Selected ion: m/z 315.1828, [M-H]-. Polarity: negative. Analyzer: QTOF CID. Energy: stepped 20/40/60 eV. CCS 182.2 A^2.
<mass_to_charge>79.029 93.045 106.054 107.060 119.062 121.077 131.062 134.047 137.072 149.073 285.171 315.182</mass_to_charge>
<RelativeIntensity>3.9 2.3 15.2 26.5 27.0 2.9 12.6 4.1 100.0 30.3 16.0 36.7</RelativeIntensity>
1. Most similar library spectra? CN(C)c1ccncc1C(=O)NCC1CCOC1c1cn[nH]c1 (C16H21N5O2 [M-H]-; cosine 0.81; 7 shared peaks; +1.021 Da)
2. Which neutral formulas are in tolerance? C8H26FN8O2P (+0.1 ppm), C17H24N4O2 (+0.5 ppm), C12H27F3N4S (-2.5 ppm), C16H28O6 (+4.7 ppm); 19 CHNOPSFCl formulas within 10 ppm
3. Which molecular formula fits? C17H24N4O2
4. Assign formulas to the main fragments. 149.073 C8H9N2O-, 137.072 C7H9N2O-, 119.062 C7H7N2-
5. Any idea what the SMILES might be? CCn1c(C)cc(C(=O)NCC2CCOC2c2cn[nH]c2)c1C
